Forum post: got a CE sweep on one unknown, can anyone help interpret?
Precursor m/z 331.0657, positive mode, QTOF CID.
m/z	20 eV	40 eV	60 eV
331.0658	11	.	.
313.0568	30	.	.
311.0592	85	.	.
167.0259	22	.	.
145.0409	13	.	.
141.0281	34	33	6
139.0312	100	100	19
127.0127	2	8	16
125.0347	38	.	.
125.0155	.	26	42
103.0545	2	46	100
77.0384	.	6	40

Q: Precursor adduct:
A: [M+H]+
Q: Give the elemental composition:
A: C14H13ClF2N2O3
Q: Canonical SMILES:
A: Cc1onc(OC(F)F)c1NC(=O)CCc1ccccc1Cl
